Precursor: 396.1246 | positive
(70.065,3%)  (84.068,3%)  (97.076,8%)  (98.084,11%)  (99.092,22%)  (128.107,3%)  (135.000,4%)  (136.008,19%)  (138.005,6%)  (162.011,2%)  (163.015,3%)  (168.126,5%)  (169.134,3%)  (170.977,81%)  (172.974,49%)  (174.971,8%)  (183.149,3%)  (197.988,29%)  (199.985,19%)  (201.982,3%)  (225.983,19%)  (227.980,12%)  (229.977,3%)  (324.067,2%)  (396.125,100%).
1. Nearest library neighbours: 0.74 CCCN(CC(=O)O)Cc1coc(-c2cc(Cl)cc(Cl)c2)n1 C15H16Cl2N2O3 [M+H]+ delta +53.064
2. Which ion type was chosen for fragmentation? [M+H]+
3. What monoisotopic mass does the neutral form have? 395.1167
4. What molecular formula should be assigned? C19H23Cl2N3O2
5. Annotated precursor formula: C19H24Cl2N3O2+
6. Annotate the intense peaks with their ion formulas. 225.983 C10H6Cl2NO+, 197.988 C9H6Cl2N+, 99.092 C5H11N2+, 98.084 C5H10N2+, 97.076 C5H9N2+
7. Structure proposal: Clc1cc(Cl)cc(-c2nc(CN3CCN(CC4CCOC4)CC3)co2)c1
8. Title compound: 1-{[2-(3,5-dichlorophenyl)-1,3-oxazol-4-yl]methyl}-4-[(oxolan-3-yl)methyl]piperazine
9. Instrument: Bruker timsTOF Pro 2
10. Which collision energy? 20/40/60 eV combined
11. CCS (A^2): 197.9
